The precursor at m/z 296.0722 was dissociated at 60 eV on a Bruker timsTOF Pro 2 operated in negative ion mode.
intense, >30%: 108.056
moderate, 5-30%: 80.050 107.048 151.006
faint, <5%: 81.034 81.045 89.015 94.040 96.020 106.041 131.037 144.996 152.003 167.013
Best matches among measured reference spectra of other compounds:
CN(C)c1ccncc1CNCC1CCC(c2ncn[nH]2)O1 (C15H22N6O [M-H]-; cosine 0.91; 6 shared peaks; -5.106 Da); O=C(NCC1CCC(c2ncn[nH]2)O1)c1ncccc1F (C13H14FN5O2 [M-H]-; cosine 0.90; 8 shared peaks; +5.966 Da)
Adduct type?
[M-H]-
MolecularFormula:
C12H13ClFN5O
Structure, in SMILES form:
Fc1cc(Cl)cnc1NCC1CCC(c2ncn[nH]2)O1
